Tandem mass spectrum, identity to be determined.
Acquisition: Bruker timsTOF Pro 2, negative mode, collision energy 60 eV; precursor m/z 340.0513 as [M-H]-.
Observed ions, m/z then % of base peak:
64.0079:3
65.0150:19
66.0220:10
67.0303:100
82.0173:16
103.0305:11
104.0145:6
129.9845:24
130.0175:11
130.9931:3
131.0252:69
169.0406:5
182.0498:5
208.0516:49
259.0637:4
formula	C15H11N5O3S
name	N-[2-(pyridin-2-yl)-1,3-benzoxazol-6-yl]-1H-pyrazole-4-sulfonamide
smiles	O=S(=O)(Nc1ccc2nc(-c3ccccn3)oc2c1)c1cn[nH]c1
